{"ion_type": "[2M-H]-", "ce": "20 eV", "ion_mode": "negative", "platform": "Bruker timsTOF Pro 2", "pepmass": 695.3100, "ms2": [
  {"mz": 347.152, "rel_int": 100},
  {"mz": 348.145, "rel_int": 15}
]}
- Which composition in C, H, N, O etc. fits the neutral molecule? C20H20N4O2
- Assign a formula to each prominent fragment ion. 347.152 C20H19N4O2-
